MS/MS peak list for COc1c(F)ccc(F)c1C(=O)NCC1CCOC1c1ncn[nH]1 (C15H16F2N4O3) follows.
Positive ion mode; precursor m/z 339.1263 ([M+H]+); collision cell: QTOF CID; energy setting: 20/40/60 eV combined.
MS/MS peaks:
strong (>30%): 171.026 [C8H5F2O2+] 339.127 [C15H17F2N4O3+] 156.002
medium (5-30%): 152.083 140.083 122.072 128.008
weak (<5%): 134.072 83.049 [C5H7O+] 321.116 [C15H15F2N4O2+] 124.088 95.030
CCS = 173.6
